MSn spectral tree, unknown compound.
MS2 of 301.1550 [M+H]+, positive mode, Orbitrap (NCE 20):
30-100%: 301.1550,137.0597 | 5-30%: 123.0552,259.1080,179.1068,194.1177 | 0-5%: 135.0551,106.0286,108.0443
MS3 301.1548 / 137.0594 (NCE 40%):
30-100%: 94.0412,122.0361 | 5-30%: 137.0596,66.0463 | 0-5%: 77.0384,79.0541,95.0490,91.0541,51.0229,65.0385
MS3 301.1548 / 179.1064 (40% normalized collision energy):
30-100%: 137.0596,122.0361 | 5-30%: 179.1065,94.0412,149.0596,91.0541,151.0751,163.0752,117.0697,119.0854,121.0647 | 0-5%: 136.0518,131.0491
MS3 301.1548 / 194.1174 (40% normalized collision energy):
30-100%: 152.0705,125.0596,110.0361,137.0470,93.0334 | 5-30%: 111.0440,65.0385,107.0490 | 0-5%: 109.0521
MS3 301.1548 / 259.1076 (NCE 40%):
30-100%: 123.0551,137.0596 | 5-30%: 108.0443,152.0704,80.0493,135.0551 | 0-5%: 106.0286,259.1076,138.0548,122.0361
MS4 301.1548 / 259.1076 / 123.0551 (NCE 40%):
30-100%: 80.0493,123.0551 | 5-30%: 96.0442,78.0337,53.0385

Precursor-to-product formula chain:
C17H21N2O3+, minus C9H12N2O gives C8H9O2+
C17H21N2O3+, minus C6H6N2O gives C11H15O2+
C17H21N2O3+, minus C6H5NO gives C11H16NO2+
C17H21N2O3+, minus C3H6 gives C14H15N2O3+, minus C8H8O2 gives C6H7N2O+
formula: C17H20N2O3
smiles: c1(OC)cc(CNC(=O)c2cccnc2)ccc1OCCC
name: N-(3-methoxy-4-propoxybenzyl)nicotinamide
